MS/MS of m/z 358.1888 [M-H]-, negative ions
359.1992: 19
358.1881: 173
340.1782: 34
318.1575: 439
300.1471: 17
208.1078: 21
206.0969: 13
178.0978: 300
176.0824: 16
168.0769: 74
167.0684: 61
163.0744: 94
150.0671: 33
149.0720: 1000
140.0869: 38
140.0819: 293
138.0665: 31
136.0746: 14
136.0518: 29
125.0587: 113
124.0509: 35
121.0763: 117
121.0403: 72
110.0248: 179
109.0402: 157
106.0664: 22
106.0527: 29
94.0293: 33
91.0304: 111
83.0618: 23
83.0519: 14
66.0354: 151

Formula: C18H25N5O3
Smiles: Cn1nc(C2CC(O)C(CNC(=O)c3cccn3C3CC3)C2)n(C)c1=O
Instrument: Bruker timsTOF Pro 2
Collision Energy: 40 eV
Ccs: 190.7
